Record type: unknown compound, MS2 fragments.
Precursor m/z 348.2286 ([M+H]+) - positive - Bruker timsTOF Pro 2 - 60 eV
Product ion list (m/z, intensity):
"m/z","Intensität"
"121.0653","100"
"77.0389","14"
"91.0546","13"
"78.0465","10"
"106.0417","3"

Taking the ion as [M+H]+, the neutral mass is 348.2286 - 1.0073 = 347.2213 Da.
With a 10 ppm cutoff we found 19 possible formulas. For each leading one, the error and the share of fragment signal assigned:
C19H29N3O3 +1.2 ppm, 100%
C17H26FN7 -5.9 ppm, 100%
C15H25N9O +9.0 ppm, 100%
Tied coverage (C19H29N3O3 / C17H26FN7). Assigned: C19H29N3O3 | +1.2 ppm | RDBE 7
Top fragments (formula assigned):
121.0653 C8H9O+, loss of C11H21N3O2; methoxybenzyl
106.0417 C5H4N3+, loss of C14H26O3
91.0546 C7H7+, loss of C12H23N3O3; benzyl/tropylium
78.0465 C6H6+, loss of C13H24N3O3
77.0389 C6H5+, loss of C13H25N3O3; phenyl
Assigned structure c1cc(OC)ccc1CN(C)C(=O)NCCNC(=O)CC1CCCC1; molecular formula C19H29N3O3.
